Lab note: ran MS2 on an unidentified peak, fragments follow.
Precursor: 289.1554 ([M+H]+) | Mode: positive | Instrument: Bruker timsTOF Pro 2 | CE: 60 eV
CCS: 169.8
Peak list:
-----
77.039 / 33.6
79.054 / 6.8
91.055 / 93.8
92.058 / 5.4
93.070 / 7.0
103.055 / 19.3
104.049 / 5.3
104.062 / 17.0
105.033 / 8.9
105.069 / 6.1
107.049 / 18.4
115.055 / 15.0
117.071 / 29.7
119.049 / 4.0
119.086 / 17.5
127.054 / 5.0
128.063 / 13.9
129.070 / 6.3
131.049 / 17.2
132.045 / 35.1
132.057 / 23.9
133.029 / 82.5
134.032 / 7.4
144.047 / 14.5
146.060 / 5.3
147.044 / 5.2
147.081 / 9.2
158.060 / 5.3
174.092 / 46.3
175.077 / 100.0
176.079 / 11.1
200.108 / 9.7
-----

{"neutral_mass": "288.1474", "precursor_ion": "C16H21N2O3+", "fragments": "175.077 C11H11O2+; 174.092 C11H12NO+; 133.029 C8H5O2+; 132.045 C8H6NO+; 91.055 C7H7+", "diagnostic_ions": "91.055 = benzyl/tropylium; 77.039 = phenyl", "formula": "C16H20N2O3", "rdbe": "8", "groups": "amide, benzene ring", "smiles": "N1(C(C)=O)CC(NC(=O)c2ccc3c(c2)CC(C)(C)O3)C1", "name": "N-(1-acetylazetidin-3-yl)-2,2-dimethyl-2,3-dihydro-1-benzofuran-5-carboxamide"}
